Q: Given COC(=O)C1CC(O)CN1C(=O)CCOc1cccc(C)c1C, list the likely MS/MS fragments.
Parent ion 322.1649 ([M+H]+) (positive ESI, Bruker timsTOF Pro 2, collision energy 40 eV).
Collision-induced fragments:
| m/z | rel. int. |
|---|---|
| 135.081 | 100 |
| 86.060 | 83 |
| 105.070 | 69 |
| 146.081 | 43 |
| 144.066 | 31 |
| 177.091 | 26 |
| 68.050 | 17 |
| 107.086 | 12 |
| 200.092 | 11 |
| 126.055 | 10 |
| 123.081 | 8 |
| 128.071 | 8 |
| 82.066 | 6 |
| 79.055 | 5 |
| 77.039 | 4 |
| 103.054 | 4 |
| 100.076 | 3 |
| 91.055 | 3 |
| 116.071 | 2 |
CCS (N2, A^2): 180.0
